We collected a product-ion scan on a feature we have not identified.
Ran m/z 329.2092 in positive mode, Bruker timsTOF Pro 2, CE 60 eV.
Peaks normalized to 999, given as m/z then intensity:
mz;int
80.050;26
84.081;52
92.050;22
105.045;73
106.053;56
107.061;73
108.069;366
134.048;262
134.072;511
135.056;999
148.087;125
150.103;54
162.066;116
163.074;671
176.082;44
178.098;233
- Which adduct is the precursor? [M+H]+
- Precursor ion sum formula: C17H25N6O+
- Base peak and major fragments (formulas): 135.056 C7H7N2O+, 134.072 C7H8N3+, 108.069 C6H8N2+
- Which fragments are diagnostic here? 84.081 = tetrahydropyridinium (piperidine type)
- Formula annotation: C17H24N6O
- Connectivity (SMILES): Cc1ccc(NC(=O)N2CCC(n3cccn3)CC2)c(N(C)C)n1
